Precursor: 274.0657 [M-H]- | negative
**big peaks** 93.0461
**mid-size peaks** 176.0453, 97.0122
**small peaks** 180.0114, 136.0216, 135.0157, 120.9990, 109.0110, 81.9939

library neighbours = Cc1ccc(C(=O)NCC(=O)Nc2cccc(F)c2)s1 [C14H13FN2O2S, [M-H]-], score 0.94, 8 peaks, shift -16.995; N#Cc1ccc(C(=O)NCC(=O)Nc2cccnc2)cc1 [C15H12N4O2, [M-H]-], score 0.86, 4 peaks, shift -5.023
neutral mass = 275.0728
formula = C13H13N3O2S
smiles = Cc1ccc(C(=O)NCC(=O)Nc2ccncc2)s1
instrument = Bruker timsTOF Pro 2
collision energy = 40 eV
ccs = 166.9
